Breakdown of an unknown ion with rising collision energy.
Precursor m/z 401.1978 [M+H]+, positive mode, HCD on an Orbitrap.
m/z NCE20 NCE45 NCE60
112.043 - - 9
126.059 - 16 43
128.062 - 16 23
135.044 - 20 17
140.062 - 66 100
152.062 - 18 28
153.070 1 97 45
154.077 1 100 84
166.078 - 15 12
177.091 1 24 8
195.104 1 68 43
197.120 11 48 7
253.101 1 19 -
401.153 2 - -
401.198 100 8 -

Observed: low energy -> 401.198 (C21H26FN4O3+) base peak; high energy -> 140.062 (C6H7FN3+) base peak.
Question: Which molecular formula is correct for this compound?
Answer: C21H25FN4O3
Question: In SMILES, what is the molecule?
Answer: Cc1ncnc(N2CCN(C(=O)COc3cccc4c3OC(C)(C)C4)CC2)c1F
